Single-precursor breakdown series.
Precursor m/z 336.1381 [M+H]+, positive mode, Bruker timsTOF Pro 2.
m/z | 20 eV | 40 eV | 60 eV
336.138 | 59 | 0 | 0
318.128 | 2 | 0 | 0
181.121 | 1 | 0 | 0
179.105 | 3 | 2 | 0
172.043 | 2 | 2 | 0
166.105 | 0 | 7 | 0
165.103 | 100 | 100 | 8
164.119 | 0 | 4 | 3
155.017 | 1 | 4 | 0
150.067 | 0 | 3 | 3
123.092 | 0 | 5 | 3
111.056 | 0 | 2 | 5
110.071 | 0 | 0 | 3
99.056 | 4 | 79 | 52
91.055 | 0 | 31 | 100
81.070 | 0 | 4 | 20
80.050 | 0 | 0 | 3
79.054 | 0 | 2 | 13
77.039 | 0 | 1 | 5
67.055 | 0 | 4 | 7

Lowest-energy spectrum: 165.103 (C9H13N2O+) on top. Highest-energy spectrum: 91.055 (C7H7+) on top.
Note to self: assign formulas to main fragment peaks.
165.103 C9H13N2O+, 99.056 C4H7N2O+, 91.055 C7H7+, 81.070 C6H9+, 79.054 C6H7+
Neutral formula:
C16H21N3O3S
Which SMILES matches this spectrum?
Cc1nnc(CC2CCC(NS(=O)(=O)c3ccccc3C)C2)o1
